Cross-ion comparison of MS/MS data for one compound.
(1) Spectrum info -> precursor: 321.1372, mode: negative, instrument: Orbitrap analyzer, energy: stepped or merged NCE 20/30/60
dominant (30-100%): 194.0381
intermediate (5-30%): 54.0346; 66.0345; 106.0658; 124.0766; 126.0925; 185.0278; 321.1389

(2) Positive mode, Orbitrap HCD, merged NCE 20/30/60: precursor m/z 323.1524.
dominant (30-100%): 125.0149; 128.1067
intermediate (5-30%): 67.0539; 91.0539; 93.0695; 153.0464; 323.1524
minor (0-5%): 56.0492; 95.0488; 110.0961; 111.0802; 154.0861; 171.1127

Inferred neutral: 322.1445 from 321.1372 as [M-H]-, 322.1451 from 323.1524 as [M+H]+
Anyone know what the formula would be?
C17H23ClN2O2
MS2 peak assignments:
from the [M+H]+ precursor, 128.1067 C7H14NO+; 125.0149 C7H6Cl+; 93.0695 C7H9+; 91.0539 C7H7+; 67.0539 C5H7+
Structure, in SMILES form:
CCC(NC(=O)N1C2CCC1C(CO)C2)c1ccc(Cl)cc1
